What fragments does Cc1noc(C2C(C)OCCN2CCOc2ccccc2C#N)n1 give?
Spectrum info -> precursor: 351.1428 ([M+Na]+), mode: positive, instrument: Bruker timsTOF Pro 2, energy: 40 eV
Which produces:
DOMINANT, above 30% of base peak: m/z 99.069,245.129 [C14H17N2O2+]
INTERMEDIATE, 5-30%: m/z 84.045 [C4H6NO+],98.061 [C5H8NO+],112.076 [C6H10NO+],126.092 [C7H12NO+],146.061 [C9H8NO+],201.101 [C12H13N2O+],217.097 [C12H13N2O2+],227.119 [C14H15N2O+]
MINOR, below 5%: m/z 84.081 [C5H10N+],108.081 [C7H10N+]
